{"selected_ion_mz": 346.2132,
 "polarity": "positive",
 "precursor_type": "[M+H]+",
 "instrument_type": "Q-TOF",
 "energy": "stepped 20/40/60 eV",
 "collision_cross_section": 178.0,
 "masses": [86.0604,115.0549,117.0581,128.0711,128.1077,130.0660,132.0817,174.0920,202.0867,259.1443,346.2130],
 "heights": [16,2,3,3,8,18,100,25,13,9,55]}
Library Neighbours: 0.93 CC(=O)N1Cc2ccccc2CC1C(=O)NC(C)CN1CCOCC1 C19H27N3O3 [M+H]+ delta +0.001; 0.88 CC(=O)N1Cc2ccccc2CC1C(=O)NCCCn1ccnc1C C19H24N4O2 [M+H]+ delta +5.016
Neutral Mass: 345.2052
Formula: C19H27N3O3
Smiles: CC(=O)N1Cc2ccccc2CC1C(=O)NCC(C)N1CCOCC1
Name: (3S)-2-acetyl-N-[2-(morpholin-4-yl)propyl]-1,2,3,4-tetrahydroisoquinoline-3-carboxamide
